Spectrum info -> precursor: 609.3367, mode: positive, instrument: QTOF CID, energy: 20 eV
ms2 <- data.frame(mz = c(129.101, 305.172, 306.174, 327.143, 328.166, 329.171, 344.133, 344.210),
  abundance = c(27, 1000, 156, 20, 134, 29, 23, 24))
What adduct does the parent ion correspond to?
[2M+H]+
Which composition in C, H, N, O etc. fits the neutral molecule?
C14H20N6O2
Identify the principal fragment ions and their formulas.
305.172 C14H21N6O2+
Double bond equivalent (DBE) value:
8
Report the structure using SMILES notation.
Cc1cc(NC(=O)NCC2CC(=O)N(C)C2)nn1CCC#N
